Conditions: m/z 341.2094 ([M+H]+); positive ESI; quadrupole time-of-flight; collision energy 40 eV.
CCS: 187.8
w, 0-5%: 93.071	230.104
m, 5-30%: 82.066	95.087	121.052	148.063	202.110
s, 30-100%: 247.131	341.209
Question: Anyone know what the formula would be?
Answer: C18H24N6O
Question: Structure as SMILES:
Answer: O=C(NC(C1CC1)C1CC1)C1CCN(c2ccc3nncn3n2)CC1
